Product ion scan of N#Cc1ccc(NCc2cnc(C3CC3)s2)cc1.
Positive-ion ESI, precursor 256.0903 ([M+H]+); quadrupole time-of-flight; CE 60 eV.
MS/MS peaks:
70.9952 [294]
77.0386 [388]
80.0495 [183]
84.0029 [140]
85.0109 [367]
86.0061 [161]
93.0569 [146]
98.0061 [999]
102.0341 [570]
104.0500 [325]
106.0658 [126]
110.0064 [143]
111.0136 [128]
124.0222 [649]
126.0379 [476]
131.0608 [590]
Collision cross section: 166.7
